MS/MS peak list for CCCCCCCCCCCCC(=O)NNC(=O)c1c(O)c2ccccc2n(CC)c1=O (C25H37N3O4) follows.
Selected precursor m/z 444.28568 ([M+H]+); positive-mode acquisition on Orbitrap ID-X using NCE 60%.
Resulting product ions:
>30%: 234.07642 | 5-30%: 57.06962, 71.08517, 120.04424, 148.07539, 206.04512, 216.06575, 229.22771 | <5%: 55.05396, 67.05394, 95.08514, 188.03407
